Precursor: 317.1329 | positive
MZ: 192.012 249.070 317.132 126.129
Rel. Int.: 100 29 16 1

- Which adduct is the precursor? [M+H]+
- Which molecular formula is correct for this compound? C17H20N2O2S
- Parent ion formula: C17H21N2O2S+
- Exercise: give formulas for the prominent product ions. 249.070 C12H13N2O2S+, 192.012 C9H6NO2S+
- 2D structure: CC(C1CC1)N(C(=O)c1ccc2c(c1)SCC(=O)N2)C1CC1
- What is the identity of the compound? N-cyclopropyl-N-(1-cyclopropylethyl)-3-oxo-3,4-dihydro-2H-1,4-benzothiazine-7-carboxamide
- Instrument: Bruker timsTOF Pro 2
- Collision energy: 20 eV
- Collision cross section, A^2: 177.2
